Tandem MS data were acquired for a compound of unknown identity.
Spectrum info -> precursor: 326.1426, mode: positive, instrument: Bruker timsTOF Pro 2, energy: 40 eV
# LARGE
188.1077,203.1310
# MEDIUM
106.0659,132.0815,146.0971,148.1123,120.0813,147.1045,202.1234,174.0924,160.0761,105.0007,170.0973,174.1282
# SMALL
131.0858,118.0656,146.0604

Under [M+H]+, neutral M equals 326.1426 - 1.0073 = 325.1353 Da.
Elemental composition C16H23NO4S (+1.7 ppm, RDBE 6), picked from 38 formulas within 10 ppm.
Going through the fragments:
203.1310 C13H17NO+, loss of C3H7O3S
188.1077 C12H14NO+, loss of C4H10O3S
146.0971 C10H12N+, loss of C6H12O4S
132.0815 C9H10N+, loss of C7H14O4S
106.0659 C7H8N+, loss of C9H16O4S
These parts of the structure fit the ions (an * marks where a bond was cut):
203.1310 *C(C)C(=O)N1c2ccccc2CCC1C
146.0971 *N1c2ccccc2CCC1C
132.0815 *C1CCc2ccccc2N1*
Best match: CC(O)CS(=O)(=O)C(C)C(=O)N1c2ccccc2CCC1C [C16H23NO4S]
